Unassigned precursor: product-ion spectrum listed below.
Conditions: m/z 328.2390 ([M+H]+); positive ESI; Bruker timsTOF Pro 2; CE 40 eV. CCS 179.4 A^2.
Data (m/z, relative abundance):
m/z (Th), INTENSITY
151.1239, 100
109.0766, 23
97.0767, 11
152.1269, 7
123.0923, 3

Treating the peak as [M+H]+ leaves a neutral of 328.2390 - 1.0073 = 327.2317 Da.
Elemental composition C20H29N3O (+2.0 ppm, RDBE 8), picked from 11 formulas within 10 ppm.
Peak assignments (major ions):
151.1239 C9H15N2+, loss of C11H15NO
123.0923 C7H11N2+, loss of C13H19NO
97.0767 C5H9N2+, loss of C15H21NO
Annotated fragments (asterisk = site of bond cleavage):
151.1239 *Cc1cn(C)nc1C(C)(C)C
97.0767 *Cc1cn(C)nc1*
Output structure c12cccc(OC)c1CCN(Cc1cn(C)nc1C(C)(C)C)CC2, formula C20H29N3O.
